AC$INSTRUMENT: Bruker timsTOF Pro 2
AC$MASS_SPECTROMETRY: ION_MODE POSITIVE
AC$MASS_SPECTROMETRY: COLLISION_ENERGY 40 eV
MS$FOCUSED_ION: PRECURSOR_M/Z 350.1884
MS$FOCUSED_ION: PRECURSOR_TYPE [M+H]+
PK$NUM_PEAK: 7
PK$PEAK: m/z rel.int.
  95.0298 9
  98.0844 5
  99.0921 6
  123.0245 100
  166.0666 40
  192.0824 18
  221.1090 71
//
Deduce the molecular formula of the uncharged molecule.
C18H24FN3O3
Structural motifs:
amide; tertiary amine; benzene ring; piperazine; aryl fluoride
Top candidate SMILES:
O=C(CN1CCN(C(=O)c2cccc(F)c2)CC1)NCC1CCCO1
